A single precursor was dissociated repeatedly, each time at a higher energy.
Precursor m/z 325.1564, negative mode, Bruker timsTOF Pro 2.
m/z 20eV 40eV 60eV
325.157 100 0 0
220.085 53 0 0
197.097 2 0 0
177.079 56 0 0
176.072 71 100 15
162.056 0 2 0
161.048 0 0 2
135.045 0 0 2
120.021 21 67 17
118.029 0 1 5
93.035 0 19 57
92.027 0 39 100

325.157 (C19H21N2O3-) rules the low-energy spectrum, and 92.027 (C6H4O-) rules the high-energy one.
adduct	[M-H]-
fragments	220.085 C11H12N2O3-, 177.079 C10H11NO2-, 176.072 C10H10NO2-, 120.021 C7H4O2-, 93.035 C6H5O-, 92.027 C6H4O-
formula	C19H22N2O3
smiles	CC(Oc1ccc(C(=O)NC(C)(C)C(N)=O)cc1)c1ccccc1
